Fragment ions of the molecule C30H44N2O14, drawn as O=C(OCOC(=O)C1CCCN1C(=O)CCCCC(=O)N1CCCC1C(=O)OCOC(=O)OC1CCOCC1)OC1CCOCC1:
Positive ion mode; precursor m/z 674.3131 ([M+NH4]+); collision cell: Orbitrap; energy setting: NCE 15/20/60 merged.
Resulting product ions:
57.0697:2 67.0540:5 70.0649:100 85.0646:5 116.0704:3 180.1022:6 198.1128:16 226.1080:2 266.1659:7 267.1690:9 268.1721:2 384.1671:6
